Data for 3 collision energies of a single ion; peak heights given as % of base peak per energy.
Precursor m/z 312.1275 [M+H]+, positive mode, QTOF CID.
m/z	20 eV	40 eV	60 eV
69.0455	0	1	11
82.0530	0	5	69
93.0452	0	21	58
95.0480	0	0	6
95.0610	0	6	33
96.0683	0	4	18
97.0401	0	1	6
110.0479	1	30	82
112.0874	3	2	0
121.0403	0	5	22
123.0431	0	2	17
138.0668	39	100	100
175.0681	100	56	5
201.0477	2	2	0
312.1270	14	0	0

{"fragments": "175.0681 C7H9F2N2O+; 93.0452 C5H5N2+; 82.0530 C4H6N2+", "formula": "C13H15F2N5O2", "name": "1-[6-(2,2-difluoroethoxy)pyridin-2-yl]-3-(3,5-dimethyl-1H-pyrazol-4-yl)urea", "smiles": "Cc1n[nH]c(C)c1NC(=O)Nc1cccc(OCC(F)F)n1"}
